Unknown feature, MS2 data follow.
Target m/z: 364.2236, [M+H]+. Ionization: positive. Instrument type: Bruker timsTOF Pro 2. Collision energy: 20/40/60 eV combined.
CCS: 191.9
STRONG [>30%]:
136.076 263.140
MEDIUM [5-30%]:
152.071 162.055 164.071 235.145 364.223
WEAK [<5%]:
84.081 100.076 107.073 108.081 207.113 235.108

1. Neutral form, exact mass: 363.2158
2. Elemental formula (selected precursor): C19H30N3O4+
3. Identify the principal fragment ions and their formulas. 263.140 C14H19N2O3+; 235.145 C13H19N2O2+; 164.071 C9H10NO2+; 162.055 C9H8NO2+; 136.076 C8H10NO+; 108.081 C7H10N+
4. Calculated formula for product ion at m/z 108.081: C7H10N+
5. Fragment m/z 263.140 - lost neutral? C5H11NO
6. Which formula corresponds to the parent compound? C19H29N3O4
7. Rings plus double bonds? 7
8. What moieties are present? amide, alcohol, pyrrolidine
9. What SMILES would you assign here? Cc1cn(C)c(CC(=O)N2CCC(C)(O)C2)c1C(=O)N1CCC(C)(O)C1
